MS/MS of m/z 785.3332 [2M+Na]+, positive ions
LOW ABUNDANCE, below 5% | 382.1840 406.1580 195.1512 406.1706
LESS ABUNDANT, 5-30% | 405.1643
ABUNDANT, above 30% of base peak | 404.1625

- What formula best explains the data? C18H27N3O4S
- Best-matching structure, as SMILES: C1CC2(C1)CCN(C(=O)NCCOc1ccc(NS(C)(=O)=O)cc1)CC2
- Instrument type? Bruker timsTOF Pro 2
- Which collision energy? 20/40/60 eV combined
- Collision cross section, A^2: 264.7
